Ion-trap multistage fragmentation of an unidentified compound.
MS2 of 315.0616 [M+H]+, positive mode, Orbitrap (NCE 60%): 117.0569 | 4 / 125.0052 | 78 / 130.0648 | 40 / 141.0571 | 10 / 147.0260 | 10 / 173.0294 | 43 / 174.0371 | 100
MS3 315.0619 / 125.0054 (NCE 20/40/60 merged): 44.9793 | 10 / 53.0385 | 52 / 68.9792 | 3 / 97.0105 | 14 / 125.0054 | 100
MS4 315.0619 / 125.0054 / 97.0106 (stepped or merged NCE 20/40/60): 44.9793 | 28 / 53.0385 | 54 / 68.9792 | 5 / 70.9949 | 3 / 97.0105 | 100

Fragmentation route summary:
C16H15N2OS2+, minus C10H10N2S gives C6H5OS+, minus CO gives C5H5S+
formula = C16H14N2OS2
smiles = Cc1ccc(C(=O)NCc2cccnc2-c2ccsc2)s1
